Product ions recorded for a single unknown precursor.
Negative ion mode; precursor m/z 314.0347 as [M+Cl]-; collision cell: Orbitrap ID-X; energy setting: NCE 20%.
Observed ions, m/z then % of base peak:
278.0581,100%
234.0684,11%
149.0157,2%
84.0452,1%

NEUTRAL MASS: 279.0662
PRECURSOR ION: C14H14Cl2NO3-
FRAGMENTS: 278.0581 C14H13ClNO3-; 234.0684 C13H13ClNO-
NEUTRAL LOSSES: ClH (hydrogen chloride) to 278.0581
FORMULA: C14H14ClNO3
RDBE: 8
GROUPS: carboxylic acid, amide, benzene ring, aryl chloride
SMILES: Clc1cccc2c1CCC2NC(=O)C1CC1C(=O)O
